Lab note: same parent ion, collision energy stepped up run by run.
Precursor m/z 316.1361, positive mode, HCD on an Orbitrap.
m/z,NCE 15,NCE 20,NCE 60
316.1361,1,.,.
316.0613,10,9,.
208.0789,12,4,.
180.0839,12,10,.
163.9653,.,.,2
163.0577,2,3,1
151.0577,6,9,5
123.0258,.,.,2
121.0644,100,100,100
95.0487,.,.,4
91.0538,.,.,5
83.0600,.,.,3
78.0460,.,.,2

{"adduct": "[M+H]+", "formula": "C18H21NO2S", "smiles": "c1cc(C)ccc1SC(C)C(=O)NCc1ccc(OC)cc1"}
